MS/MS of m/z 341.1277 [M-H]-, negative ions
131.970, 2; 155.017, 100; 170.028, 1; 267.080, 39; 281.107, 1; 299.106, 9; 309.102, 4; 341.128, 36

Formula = C14H22N4O4S
Fragments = 309.102 C13H17N4O3S-; 155.017 C7H7O2S-
Groups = ester, methoxy, sulfonamide, guanidine, benzene ring
Smiles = COC(=O)C(CCCN=C(N)N)NS(=O)(=O)c1ccc(C)cc1
Name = Tame
Instrument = Orbitrap ID-X
Collision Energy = 15% (normalized)
